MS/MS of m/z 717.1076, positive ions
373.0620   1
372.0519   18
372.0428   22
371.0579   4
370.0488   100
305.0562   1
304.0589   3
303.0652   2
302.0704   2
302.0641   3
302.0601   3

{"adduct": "[2M+Na]+", "formula": "C14H18ClNO5S", "instrument": "Bruker timsTOF Pro 2", "collision_energy": "40 eV", "ccs": "264.2"}
